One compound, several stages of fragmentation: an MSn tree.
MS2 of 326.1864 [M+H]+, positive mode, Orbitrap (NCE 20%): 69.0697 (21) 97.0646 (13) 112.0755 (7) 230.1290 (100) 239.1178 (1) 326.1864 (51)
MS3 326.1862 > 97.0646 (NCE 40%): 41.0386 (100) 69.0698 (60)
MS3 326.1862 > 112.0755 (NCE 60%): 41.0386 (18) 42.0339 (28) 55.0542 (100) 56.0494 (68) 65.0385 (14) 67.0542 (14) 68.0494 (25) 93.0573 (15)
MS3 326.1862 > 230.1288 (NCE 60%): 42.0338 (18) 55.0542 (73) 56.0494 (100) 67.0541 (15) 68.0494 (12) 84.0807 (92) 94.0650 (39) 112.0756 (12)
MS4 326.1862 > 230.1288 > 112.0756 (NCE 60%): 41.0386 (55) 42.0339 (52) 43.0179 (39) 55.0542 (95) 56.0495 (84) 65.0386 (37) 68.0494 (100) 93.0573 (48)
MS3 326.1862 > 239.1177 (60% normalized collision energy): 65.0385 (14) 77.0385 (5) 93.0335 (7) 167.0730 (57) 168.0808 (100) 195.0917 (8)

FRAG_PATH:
C19H24N3O2+ -(C13H15N3O)-> C6H9O+
C19H24N3O2+ -(C13H14N2O)-> C6H10NO+
C19H24N3O2+ -(C6H8O)-> C13H16N3O+ -(C7H6N2)-> C6H10NO+
Proposed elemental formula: C19H23N3O2
Give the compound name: 1-CYCLOPENTANECARBONYL-4-(5-PHENYL-1,2,4-OXADIAZOL-3-YL)PIPERIDINE
Structural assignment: O=C(C1CCCC1)N1CCC(c2noc(-c3ccccc3)n2)CC1
